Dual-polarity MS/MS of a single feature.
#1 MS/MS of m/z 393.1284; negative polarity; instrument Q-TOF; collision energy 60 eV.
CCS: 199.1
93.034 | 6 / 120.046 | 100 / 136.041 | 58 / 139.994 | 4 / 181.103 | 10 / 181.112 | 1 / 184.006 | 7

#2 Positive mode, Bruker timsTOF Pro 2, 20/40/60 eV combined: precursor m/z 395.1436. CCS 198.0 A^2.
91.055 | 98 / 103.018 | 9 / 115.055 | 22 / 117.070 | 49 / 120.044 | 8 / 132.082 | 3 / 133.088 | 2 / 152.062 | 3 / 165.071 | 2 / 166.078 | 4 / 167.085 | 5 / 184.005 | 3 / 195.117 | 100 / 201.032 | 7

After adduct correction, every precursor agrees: 394.1357 from 393.1284 as [M-H]-; 394.1363 from 395.1436 as [M+H]+.
1. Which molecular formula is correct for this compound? C22H22N2O3S
2. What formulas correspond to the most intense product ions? from the [M-H]- precursor, 184.006 C7H6NO3S-, 181.103 C14H13-, 139.994 C6H4O2S-, 120.046 C7H6NO-
3. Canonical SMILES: CC(CNS(=O)(=O)c1ccc(C(N)=O)cc1)(c1ccccc1)c1ccccc1
